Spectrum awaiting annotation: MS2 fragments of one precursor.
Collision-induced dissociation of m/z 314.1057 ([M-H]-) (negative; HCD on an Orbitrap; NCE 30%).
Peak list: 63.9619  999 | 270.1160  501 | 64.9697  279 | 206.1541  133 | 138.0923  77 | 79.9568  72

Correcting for [M-H]-, the parent compound comes out at 314.1057 + 1.0073 = 315.1130 Da.
Formula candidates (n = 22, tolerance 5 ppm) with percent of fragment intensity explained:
C8H22N5O4PS -0.1 ppm, 100%
C9H22ClN5O3S -0.7 ppm, 94%
C14H21NO5S -3.4 ppm, 100%
Equal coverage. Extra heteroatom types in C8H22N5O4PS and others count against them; C14H21NO5S stands (-3.4 ppm, RDBE 5).
What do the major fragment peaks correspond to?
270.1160 C13H20NO3S-, loss of carbon dioxide (CO2)
206.1541 C13H20NO-, loss of CO4S
138.0923 C8H12NO-, loss of C6H8O4S
79.9568 O3S-, loss of C14H20NO2
64.9697 HO2S-, loss of C14H19NO3
63.9619 O2S-, loss of C14H20NO3
Fragment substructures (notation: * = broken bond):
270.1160 *C1(C(=O)NCC2CCS(=O)(=O)C2)CC2(CCC2)C1
138.0923 *NC(=O)C1(*)CC2(CCC2)C1
Answer: C14H21NO5S, O=C(O)C1(C(=O)NCC2CCS(=O)(=O)C2)CC2(CCC2)C1
